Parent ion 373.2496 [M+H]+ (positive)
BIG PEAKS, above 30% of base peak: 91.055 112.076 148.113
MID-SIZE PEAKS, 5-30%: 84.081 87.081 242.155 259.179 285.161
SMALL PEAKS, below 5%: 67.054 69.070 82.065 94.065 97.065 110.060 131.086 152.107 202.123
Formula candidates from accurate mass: C14H34ClFN6O2 (+2.0 ppm), C12H33FN8O2S (-2.1 ppm), C22H32N2O3 (+2.8 ppm), C19H36N2O3S (-6.3 ppm), C22H35ClF2 (+7.5 ppm); 29 CHNOPSFCl formulas within 10 ppm
Give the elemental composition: C22H32N2O3
Determine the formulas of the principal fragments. 148.113 C10H14N+, 112.076 C6H10NO+, 91.055 C7H7+
Informative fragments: 91.055 = benzyl/tropylium, 84.081 = tetrahydropyridinium (piperidine type)
Calc. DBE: 8
What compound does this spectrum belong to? N-benzyl-N-cyclopropyl-1-(2-hydroxy-2,3-dimethylbutanoyl)piperidine-4-carboxamide
Structure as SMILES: CC(C)C(C)(O)C(=O)N1CCC(C(=O)N(Cc2ccccc2)C2CC2)CC1
Which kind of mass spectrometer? Bruker timsTOF Pro 2
Energy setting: 40 eV
CCS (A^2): 192.5
